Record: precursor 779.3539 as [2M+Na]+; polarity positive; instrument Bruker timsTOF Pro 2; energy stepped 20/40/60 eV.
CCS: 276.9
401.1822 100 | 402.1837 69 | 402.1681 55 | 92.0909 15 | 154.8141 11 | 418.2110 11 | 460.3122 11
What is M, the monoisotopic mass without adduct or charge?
378.1838
Empirical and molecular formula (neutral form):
C17H26N6O2S
Please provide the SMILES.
COCCN1C(=O)CC(CNc2nc(C(C)C)ns2)C1c1cnn(C)c1
